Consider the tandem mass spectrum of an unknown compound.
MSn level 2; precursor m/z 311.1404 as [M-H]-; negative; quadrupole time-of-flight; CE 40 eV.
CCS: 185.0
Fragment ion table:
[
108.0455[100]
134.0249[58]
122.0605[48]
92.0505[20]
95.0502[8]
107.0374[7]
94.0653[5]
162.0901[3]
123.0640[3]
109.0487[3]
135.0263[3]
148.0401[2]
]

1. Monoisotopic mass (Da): 312.1474
2. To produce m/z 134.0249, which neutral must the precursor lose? C11H15NO
3. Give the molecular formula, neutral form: C18H20N2O3
4. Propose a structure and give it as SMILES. C=CCCOc1cccc(NC(=O)Cn2ccc(C)cc2=O)c1
